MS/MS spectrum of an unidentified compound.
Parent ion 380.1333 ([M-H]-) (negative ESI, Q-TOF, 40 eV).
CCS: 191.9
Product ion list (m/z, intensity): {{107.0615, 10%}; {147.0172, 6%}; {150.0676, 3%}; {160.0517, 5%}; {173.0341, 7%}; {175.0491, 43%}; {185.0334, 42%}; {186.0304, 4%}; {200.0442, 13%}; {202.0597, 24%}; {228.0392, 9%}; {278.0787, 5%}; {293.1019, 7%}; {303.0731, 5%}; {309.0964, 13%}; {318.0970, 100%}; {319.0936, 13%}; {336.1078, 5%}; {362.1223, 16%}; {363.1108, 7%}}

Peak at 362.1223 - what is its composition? C17H15F3N5O-
What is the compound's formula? C17H18F3N5O2
IHD? 10
Propose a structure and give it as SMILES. CC1Cc2c(C(=O)N3CCc4nc(C(F)(F)F)ncc4C3)n[nH]c2C(C)O1
